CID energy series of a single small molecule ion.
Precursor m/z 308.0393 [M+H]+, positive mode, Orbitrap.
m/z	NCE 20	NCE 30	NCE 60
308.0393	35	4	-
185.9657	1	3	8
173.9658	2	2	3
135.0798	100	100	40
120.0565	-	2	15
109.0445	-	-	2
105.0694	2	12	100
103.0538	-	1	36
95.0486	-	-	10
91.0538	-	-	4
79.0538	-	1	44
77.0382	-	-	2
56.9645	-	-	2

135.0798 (C9H11O+) rules the low-energy spectrum, and 105.0694 (C8H9+) rules the high-energy one.
- Give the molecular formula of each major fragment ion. 135.0798 C9H11O+, 105.0694 C8H9+, 103.0538 C8H7+, 95.0486 C6H7O+, 79.0538 C6H7+
- Formula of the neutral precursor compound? C13H14BrN3O
- Putative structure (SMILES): COc1cccc(CCNc2ncc(Br)cn2)c1
